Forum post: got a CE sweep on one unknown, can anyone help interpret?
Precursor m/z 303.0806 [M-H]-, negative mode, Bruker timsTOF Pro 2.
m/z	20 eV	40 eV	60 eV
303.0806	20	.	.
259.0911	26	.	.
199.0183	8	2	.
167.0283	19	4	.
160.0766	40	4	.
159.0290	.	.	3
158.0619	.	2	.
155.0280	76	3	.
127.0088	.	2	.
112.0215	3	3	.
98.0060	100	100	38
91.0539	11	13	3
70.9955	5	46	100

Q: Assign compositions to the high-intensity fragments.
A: 259.0911 C14H15N2OS-; 167.0283 C7H7N2OS-; 160.0766 C10H10NO-; 155.0280 C6H7N2OS-; 98.0060 C4H4NS-; 91.0539 C7H7-
Q: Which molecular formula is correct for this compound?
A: C15H16N2O3S
Q: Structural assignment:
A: Cc1ncsc1C(=O)N(CCc1ccccc1)CC(=O)O
